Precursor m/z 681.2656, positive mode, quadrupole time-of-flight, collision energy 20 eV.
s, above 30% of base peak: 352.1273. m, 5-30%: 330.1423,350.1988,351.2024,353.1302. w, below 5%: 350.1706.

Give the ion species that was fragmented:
[2M+Na]+
Formula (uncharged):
C17H19N3O4
